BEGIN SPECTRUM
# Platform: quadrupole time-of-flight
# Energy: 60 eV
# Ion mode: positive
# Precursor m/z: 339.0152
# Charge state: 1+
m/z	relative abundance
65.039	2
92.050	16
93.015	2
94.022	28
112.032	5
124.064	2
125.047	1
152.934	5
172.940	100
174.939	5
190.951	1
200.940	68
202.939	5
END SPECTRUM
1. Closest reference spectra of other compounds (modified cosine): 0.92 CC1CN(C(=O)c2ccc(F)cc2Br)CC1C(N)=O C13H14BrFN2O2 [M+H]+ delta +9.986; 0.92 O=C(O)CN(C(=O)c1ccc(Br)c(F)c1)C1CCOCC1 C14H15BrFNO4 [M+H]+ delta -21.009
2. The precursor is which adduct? [M+H]+
3. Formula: C14H12BrFN2O2
4. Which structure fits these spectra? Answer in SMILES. C(=O)(Nc1nc(C)ccc1OC)c1cc(F)ccc1Br
5. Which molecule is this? 2-bromo-5-fluoro-N-(3-methoxy-6-methylpyridin-2-yl)benzamide
